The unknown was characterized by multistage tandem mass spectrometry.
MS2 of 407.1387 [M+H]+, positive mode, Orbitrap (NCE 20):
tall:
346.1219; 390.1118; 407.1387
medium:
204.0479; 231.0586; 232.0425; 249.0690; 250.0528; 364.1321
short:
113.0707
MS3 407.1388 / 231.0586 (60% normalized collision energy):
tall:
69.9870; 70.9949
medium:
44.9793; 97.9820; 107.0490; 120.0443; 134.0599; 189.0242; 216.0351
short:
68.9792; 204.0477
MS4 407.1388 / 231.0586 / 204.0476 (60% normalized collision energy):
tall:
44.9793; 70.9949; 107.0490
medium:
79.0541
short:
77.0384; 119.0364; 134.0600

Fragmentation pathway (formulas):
C18H23N4O5S+, minus C6H12N2O4 gives C12H11N2OS+, minus CHN gives C11H10NOS+
FORMULA: C18H22N4O5S
SMILES: COc1ccccc1-c1nc(CC(=O)NC(CCCNC(N)=O)C(=O)O)cs1
